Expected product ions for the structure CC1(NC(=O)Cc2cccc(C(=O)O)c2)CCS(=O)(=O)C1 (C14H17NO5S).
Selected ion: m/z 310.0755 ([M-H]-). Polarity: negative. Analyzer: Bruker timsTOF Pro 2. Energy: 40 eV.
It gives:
strong (30-100%) | 78.9859, 91.0559, 134.0614, 135.0457
medium (5-30%) | 63.9630, 178.0509, 230.0824
weak (0-5%) | 116.0511
Collision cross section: 172.1
